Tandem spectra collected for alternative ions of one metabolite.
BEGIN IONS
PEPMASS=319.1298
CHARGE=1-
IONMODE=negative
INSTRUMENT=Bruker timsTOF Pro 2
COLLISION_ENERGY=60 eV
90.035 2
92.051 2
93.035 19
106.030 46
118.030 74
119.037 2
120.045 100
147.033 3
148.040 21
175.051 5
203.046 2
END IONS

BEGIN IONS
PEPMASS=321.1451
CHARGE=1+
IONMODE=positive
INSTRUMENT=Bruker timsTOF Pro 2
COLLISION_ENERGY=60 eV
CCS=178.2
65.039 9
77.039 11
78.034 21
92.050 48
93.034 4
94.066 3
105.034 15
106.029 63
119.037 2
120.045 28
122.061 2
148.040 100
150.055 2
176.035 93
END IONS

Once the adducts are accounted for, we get 320.1371 from 319.1298 as [M-H]-; 320.1378 from 321.1451 as [M+H]+.
1. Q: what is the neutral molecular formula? C16H20N2O5
2. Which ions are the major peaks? from the [M-H]- precursor, 148.040 C8H6NO2-; 120.045 C7H6NO-; 118.030 C7H4NO-; 106.030 C6H4NO-; 93.035 C6H5O-
3. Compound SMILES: CCC(CC)(CNC(=O)c1ccc2c(c1)OCC(=O)N2)C(=O)O
